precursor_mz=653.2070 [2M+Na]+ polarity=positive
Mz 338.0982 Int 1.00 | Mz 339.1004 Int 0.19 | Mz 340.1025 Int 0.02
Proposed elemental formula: C15H16F3NO3. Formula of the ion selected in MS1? C30H32F6N2NaO6+. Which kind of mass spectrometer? Bruker timsTOF Pro 2. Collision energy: 40 eV. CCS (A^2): 238.7.
